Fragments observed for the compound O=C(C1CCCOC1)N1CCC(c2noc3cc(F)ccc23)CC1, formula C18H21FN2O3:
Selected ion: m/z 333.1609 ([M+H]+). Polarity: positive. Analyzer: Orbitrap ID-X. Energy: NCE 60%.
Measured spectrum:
67.0541/999; 95.0729/680; 57.0698/628; 94.0650/581; 221.1087/512; 85.0647/400; 43.0178/399; 84.0807/200; 178.0664/197; 82.0650/183; 55.0542/113; 219.0931/111
